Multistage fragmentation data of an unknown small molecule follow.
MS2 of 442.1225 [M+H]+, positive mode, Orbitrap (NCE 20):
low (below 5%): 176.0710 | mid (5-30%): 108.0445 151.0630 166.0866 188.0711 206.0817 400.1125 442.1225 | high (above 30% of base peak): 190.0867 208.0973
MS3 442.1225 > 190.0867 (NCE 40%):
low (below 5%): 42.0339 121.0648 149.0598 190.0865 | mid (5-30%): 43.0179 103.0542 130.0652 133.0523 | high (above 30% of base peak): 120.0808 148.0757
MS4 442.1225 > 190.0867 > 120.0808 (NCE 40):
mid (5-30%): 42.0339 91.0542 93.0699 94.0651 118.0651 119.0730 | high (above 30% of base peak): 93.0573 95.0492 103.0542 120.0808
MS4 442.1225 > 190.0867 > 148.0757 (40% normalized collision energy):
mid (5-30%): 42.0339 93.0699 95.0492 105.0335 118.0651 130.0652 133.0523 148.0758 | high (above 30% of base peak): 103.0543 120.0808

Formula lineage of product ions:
C19H19F3N3O6+ -(C8H7F3N2O4)-> C11H12NO2+ -(C3H2O2)-> C8H10N+
C19H19F3N3O6+ -(C8H7F3N2O4)-> C11H12NO2+ -(C2H2O)-> C9H10NO+
So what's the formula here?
C19H18F3N3O6
Assigned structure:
CC(=O)Nc1ccc(OCC(C)(O)C(=O)Nc2ccc([N+](=O)[O-])c(C(F)(F)F)c2)cc1
Compound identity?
Andarine
